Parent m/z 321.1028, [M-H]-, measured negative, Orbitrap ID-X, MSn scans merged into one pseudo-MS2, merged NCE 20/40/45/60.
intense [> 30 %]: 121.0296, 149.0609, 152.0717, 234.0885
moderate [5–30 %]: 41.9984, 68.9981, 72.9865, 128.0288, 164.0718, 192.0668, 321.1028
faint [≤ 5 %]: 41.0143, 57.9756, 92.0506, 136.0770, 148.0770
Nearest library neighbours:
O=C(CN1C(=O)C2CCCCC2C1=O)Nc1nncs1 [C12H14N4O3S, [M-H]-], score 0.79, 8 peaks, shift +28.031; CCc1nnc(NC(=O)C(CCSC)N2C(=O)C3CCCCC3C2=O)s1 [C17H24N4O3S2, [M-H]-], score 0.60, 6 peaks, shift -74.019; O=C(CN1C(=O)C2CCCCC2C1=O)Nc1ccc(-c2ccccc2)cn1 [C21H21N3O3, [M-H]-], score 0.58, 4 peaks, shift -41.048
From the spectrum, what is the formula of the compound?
C14H18N4O3S
Which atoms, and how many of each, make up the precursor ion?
C14H17N4O3S-
What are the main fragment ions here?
192.0668 C10H10NO3-, 164.0718 C9H10NO2-, 152.0717 C8H10NO2-, 149.0609 C9H9O2-, 128.0288 C4H6N3S-, 121.0296 C7H5O2-, 68.9981 C3HO2-, 41.9984 CNO-
Which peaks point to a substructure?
41.9984 = cyanate
Structure, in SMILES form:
C1CCC2C(=O)N(CC(=O)Nc3nnc(CC)s3)C(=O)C2C1
